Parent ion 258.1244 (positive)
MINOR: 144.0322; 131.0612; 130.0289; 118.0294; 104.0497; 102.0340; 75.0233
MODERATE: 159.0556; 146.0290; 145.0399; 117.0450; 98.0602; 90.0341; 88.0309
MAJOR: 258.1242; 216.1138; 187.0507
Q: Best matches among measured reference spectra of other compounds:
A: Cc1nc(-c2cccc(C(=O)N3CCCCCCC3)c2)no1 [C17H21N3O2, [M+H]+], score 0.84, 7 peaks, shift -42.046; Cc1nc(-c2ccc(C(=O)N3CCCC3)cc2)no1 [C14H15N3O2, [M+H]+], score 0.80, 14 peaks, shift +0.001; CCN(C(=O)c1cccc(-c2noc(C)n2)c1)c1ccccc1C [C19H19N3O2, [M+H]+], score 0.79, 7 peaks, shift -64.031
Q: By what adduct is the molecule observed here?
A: [M+H]+
Q: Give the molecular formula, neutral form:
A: C14H15N3O2
Q: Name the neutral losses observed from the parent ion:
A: C4H9N (pyrrolidine) to 187.0507
Q: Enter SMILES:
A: Cc1nc(-c2cccc(C(=O)N3CCCC3)c2)no1
Q: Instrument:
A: Bruker timsTOF Pro 2
Q: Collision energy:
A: stepped 20/40/60 eV
Q: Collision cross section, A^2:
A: 161.3
